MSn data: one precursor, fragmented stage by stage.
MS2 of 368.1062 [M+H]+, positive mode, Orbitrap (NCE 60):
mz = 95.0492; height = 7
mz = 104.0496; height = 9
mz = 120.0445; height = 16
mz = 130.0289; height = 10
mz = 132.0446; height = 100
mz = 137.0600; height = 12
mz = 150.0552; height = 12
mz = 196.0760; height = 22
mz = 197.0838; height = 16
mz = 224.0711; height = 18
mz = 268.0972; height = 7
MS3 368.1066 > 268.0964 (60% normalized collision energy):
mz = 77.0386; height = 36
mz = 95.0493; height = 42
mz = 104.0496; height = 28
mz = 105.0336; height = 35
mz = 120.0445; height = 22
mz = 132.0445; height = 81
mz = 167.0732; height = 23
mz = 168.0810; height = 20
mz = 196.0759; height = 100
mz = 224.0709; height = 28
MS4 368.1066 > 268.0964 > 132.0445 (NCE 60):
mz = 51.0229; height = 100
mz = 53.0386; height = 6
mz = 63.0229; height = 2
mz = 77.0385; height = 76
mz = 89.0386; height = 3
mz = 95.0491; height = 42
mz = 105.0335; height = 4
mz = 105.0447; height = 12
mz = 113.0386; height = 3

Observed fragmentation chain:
C19H18N3O3S+ -(C3H4N2S)-> C16H14NO3+ -(C8H8O2)-> C8H6NO+
- Which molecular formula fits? C19H17N3O3S
- What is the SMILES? COc1cccc(C=Nc2ccccc2C(=O)Nc2nccs2)c1OC
